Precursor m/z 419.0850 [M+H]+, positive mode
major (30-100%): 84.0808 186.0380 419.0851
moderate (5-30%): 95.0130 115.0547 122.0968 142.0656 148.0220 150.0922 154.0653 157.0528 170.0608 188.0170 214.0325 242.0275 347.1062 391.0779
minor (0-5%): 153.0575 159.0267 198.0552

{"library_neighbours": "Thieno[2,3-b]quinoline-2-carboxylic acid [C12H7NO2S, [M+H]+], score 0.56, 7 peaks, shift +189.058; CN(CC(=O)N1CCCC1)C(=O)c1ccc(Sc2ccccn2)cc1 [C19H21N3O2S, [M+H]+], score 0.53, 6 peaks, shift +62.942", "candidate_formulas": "C18H18N4O4S2 (+1.9 ppm), C10H19F4N2O9P (+3.1 ppm), C21H11F5N2O2 (+8.7 ppm); 282 CHNOPSFCl formulas within 10 ppm", "formula": "C18H18N4O4S2", "precursor_ion": "C18H19N4O4S2+", "diagnostic_ions": "84.0808 = tetrahydropyridinium (piperidine type)", "smiles": "n1nscc1-c1ccc(NC(=O)c2ccc(S(=O)(=O)N3CCCCC3)o2)cc1", "instrument": "Bruker timsTOF Pro 2", "collision_energy": "stepped 20/40/60 eV", "ccs": "190.4"}
